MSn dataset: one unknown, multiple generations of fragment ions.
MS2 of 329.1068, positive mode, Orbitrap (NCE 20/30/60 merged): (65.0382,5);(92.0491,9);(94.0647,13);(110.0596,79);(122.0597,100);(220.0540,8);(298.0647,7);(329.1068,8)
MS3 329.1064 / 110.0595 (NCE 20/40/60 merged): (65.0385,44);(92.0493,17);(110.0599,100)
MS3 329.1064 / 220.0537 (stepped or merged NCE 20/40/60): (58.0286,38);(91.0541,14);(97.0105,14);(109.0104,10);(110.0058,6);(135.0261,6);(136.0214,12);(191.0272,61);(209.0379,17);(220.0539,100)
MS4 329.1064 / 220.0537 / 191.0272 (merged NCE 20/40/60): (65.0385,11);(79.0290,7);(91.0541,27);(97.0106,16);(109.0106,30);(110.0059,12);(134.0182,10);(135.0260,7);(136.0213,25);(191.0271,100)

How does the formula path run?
C16H17N4O2S+, minus C10H9N3OS gives C6H8NO+
C16H17N4O2S+, minus C6H7NO gives C10H10N3OS+, minus CH3N gives C9H7N2OS+
{"adduct": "[M+H]+", "formula": "C16H16N4O2S", "name": "N-[(2-METHOXYPYRIDIN-3-YL)METHYL]-N-METHYL-3-(THIOPHEN-2-YL)-1H-PYRAZOLE-5-CARBOXAMIDE", "smiles": "COc1ncccc1CN(C)C(=O)c1cc(-c2cccs2)[nH]n1"}
